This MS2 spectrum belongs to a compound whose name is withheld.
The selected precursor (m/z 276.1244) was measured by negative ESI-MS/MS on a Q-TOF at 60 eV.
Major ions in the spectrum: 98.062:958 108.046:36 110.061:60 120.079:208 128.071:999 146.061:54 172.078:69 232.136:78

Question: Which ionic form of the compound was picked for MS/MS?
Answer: [M-H]-
Question: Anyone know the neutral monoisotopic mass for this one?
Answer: 277.1314
Question: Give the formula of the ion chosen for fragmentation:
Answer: C15H18NO4-
Question: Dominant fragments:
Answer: 232.136 C14H18NO2-, 172.078 C11H10NO-, 146.061 C9H8NO-, 128.071 C6H10NO2-, 110.061 C6H8NO-, 108.046 C6H6NO-, 98.062 C5H8NO-
Question: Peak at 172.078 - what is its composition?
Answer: C11H10NO-
Question: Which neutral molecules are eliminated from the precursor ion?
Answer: CO2 (carbon dioxide) to 232.136
Question: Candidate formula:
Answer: C15H19NO4
Question: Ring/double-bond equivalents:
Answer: 7
Question: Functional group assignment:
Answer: carboxylic acid; amide; benzene ring
Question: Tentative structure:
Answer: C1(C(=O)Nc2cc(C(=O)O)c(C)cc2C)CCOCC1
Question: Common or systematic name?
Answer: 2,4-dimethyl-5-(oxane-4-amido)benzoic acid
